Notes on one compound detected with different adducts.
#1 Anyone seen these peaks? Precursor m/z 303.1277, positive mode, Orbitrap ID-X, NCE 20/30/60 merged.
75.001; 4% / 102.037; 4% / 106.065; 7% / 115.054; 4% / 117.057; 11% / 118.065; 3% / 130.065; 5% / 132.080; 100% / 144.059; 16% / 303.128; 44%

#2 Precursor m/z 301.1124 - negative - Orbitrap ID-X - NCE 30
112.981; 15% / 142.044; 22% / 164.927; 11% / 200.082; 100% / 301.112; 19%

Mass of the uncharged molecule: 302.1204 from 303.1277 as [M+H]+, 302.1197 from 301.1124 as [M-H]-.
formula	C15H18N4OS
fragments	from the [M-H]- precursor, 142.044 C5H8N3S-
smiles	CCCc1nsc(NC2CCc3ccccc3NC2=O)n1
